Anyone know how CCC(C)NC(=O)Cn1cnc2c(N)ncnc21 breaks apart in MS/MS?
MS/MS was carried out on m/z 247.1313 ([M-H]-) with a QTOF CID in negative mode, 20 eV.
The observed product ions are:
(119.036 2.2)
(121.052 7.2)
(131.036 3.9)
(132.043 5.3)
(133.039 2.0)
(134.047 20.3)
(146.047 4.9)
(148.063 100.0)
(174.042 9.1)
(247.131 30.7)
CCS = 158.9
